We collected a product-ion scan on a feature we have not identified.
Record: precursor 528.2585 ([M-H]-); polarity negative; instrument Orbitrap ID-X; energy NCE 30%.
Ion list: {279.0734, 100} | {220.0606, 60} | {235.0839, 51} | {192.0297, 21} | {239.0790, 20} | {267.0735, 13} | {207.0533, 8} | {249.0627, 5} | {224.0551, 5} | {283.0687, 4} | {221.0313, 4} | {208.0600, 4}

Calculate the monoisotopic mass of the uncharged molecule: 529.2676
State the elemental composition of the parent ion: C29H38NO8-
Key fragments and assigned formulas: 279.0734 C13H13NO6-; 220.0606 C11H10NO4-; 192.0297 C9H6NO4-
Annotate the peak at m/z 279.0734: C13H13NO6-
Name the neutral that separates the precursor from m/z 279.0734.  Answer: C16H25O2
Empirical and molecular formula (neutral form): C29H39NO8
Rings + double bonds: 11
What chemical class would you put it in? Organic acids and derivatives > Carboxylic acids and derivatives > Amino acids, peptides, and analogues
What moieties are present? carboxylic acid; lactam; phenol; methoxy; benzene ring; prenyl
Write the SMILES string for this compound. COc1cc2c(c(O)c1OCC=C(C)CCC=C(C)CCC=C(C)C)CN(C(CCC(=O)O)C(=O)O)C2=O
